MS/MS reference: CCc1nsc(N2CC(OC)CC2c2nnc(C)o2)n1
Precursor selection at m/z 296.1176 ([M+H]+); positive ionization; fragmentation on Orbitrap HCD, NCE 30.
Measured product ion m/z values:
125.0169: 4
180.0591: 38
212.0853: 100
296.1178: 5
